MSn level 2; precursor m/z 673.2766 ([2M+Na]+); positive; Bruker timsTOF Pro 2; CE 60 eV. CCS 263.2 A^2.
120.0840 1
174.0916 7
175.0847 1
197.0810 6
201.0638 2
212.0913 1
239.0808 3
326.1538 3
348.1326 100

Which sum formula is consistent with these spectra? C18H19N3O3
Major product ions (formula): 348.1326 C18H19N3NaO3+, 174.0916 C11H12NO+
Canonical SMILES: Cc1ccc(N2CCC(NC(=O)c3cc(C4CC4)on3)C2=O)cc1
